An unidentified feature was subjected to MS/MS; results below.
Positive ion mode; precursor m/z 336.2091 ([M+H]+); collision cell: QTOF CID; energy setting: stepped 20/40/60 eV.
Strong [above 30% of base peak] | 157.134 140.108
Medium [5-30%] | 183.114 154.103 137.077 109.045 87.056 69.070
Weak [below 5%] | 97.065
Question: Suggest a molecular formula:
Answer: C18H26FN3O2
Question: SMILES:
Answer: CC(Cc1ccccc1F)NC(=O)NCCNC(=O)C1CCCC1
